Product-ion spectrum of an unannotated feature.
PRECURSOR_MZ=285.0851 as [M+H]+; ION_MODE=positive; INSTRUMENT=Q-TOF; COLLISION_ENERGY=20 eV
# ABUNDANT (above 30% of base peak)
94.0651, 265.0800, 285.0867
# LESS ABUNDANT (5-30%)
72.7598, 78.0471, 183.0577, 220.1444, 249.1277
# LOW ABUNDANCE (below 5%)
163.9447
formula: C13H11F3N2O2
smiles: c1cc(C(F)(F)F)cn(Cc2ccn(C)c(=O)c2)c1=O
